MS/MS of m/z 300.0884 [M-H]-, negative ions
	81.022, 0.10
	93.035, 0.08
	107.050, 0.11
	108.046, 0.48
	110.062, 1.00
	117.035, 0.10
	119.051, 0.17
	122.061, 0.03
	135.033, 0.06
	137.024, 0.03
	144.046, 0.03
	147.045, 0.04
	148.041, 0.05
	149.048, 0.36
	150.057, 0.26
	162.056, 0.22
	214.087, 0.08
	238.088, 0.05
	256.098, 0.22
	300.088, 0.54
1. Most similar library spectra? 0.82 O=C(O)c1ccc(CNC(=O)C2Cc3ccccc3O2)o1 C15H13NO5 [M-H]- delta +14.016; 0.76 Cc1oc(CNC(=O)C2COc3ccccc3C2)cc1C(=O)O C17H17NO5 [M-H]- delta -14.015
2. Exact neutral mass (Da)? 301.0950
3. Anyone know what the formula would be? C16H15NO5
4. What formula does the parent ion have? C16H14NO5-
5. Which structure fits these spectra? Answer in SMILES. Cc1oc(CNC(=O)C2Cc3ccccc3O2)cc1C(=O)O
6. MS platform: Bruker timsTOF Pro 2
7. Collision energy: stepped 20/40/60 eV
8. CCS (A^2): 178.1
